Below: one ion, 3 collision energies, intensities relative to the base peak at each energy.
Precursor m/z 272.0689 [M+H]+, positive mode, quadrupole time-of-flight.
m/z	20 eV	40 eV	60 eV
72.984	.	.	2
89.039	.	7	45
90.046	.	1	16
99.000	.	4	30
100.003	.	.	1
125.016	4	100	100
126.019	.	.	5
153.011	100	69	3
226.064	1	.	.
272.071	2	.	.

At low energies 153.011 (C8H6ClO+) dominates the spectrum; 125.016 (C7H6Cl+) does so at high energies.
Major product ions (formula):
153.011 C8H6ClO+, 125.016 C7H6Cl+, 90.046 C7H6+, 89.039 C7H5+
Assigned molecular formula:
C12H14ClNO4
What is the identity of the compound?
3-[(3-chloro-2-methylphenyl)formamido]-2-hydroxy-2-methylpropanoic acid
Which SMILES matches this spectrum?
Cc1c(Cl)cccc1C(=O)NCC(C)(O)C(=O)O
